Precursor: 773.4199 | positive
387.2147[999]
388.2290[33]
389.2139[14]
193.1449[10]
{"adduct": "[2M+H]+", "formula": "C19H26N6O3", "smiles": "C1CCN(C(=O)CN2C(=O)NC3(CCCC3)C2=O)CC1c1nnc2n1CCC2", "instrument": "Bruker timsTOF Pro 2", "collision_energy": "40 eV", "ccs": "266.8"}
